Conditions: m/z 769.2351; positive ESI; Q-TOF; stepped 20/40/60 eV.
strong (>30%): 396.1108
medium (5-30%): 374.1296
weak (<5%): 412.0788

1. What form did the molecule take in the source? [2M+Na]+
2. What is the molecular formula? C22H16FN3O2
